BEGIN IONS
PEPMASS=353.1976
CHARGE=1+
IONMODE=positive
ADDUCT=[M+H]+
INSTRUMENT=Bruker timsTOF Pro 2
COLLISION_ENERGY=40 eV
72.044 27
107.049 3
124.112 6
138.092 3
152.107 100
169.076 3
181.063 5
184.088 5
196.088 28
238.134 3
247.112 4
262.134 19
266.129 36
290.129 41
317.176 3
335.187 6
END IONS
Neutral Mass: 352.1899
Neutral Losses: H2O (water) to 335.187
Formula: C20H24N4O2
Rdbe: 11
Smiles: Cc1ccc2ncc(C#N)c(N3CCCC(O)(CC(=O)N(C)C)C3)c2c1
